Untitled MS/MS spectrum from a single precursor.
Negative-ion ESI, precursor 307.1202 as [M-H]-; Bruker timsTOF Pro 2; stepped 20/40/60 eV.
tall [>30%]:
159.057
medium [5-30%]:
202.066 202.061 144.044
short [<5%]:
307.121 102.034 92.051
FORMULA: C17H16N4O2
SMILES: C(Cc1ccncc1)NC(=O)Nc1cc(-c2ccccc2)on1
